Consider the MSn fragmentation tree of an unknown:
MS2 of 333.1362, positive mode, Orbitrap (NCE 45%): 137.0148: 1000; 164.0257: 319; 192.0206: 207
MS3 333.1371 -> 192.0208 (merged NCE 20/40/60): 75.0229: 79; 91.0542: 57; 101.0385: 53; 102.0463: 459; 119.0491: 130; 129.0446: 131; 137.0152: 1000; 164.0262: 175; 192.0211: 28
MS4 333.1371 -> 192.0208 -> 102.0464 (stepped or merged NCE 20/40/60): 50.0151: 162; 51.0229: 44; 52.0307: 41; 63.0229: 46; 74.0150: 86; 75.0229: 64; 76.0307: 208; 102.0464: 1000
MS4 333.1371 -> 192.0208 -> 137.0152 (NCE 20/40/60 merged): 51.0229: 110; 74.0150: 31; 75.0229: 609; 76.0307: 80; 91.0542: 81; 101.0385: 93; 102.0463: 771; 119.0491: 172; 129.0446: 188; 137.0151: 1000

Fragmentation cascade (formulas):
C18H22ClN2O2+ -(C8H15NO)-> C10H7ClNO+ -(C2HNO)-> C8H6Cl+
Which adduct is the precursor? [M+H]+. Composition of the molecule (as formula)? C18H21ClN2O2. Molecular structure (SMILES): Clc1ccc(-c2nc(CN3CCOC4CCCCC43)co2)cc1.
